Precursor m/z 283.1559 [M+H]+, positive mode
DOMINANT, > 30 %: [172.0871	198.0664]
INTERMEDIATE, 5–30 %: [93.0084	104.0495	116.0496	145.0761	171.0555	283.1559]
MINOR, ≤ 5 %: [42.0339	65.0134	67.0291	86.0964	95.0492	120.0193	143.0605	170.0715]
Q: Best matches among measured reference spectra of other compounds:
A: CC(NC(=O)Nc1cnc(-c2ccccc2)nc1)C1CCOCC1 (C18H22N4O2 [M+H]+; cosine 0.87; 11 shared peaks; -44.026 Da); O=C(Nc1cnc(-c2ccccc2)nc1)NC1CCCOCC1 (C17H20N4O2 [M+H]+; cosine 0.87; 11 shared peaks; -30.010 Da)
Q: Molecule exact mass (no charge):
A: 282.1481
Q: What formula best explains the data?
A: C16H18N4O
Q: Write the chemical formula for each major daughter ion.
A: 198.0664 C11H8N3O+, 172.0871 C10H10N3+, 120.0193 C5H2N3O+
Q: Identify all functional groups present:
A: urea; benzene ring; pyrimidine
Q: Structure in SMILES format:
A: C(=O)(Nc1cnc(-c2ccccc2)nc1)NC1(C)CCC1
Q: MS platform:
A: Orbitrap ID-X, MSn scans merged into one pseudo-MS2
Q: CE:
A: stepped or merged NCE 20/30/40/60
